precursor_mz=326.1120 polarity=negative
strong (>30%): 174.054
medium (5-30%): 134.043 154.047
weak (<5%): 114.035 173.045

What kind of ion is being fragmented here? [M-H]-. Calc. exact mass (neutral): 327.1195. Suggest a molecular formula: C15H16F3N3O2. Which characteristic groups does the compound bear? amide; benzene ring; trifluoromethyl. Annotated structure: Cc1noc(CCCC(=O)Nc2ccc(C)c(C(F)(F)F)c2)n1. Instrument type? Bruker timsTOF Pro 2. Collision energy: 60 eV. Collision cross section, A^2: 191.0.
